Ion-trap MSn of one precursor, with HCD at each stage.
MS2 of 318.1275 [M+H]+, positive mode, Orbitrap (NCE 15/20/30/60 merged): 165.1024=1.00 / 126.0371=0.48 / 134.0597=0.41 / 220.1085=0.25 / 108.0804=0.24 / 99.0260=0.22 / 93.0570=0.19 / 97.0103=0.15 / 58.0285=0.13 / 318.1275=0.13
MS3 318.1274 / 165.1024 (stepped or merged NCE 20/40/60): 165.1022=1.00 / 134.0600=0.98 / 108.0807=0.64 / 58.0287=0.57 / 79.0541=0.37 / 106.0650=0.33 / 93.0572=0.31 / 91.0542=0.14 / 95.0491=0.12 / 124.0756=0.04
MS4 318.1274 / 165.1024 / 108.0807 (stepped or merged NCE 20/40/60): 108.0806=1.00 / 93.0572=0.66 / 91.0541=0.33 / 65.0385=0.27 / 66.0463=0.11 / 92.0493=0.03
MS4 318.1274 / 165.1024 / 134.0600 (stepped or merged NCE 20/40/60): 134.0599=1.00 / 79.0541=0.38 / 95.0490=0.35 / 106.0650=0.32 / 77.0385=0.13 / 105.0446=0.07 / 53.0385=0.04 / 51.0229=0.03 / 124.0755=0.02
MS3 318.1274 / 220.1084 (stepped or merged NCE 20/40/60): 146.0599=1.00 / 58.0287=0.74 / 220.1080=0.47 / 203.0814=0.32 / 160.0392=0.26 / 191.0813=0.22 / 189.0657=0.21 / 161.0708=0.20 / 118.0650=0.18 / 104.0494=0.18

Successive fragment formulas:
C16H20N3O2S+, minus C7H7NOS gives C9H13N2O+, minus C2H3NO gives C7H10N+
C16H20N3O2S+, minus C7H7NOS gives C9H13N2O+, minus CH5N gives C8H8NO+
C16H20N3O2S+, minus C5H6S gives C11H14N3O2+
Molecular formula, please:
C16H19N3O2S
2D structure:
CNC(=O)c1ccc(NC(=O)C(N)Cc2cccs2)c(C)c1
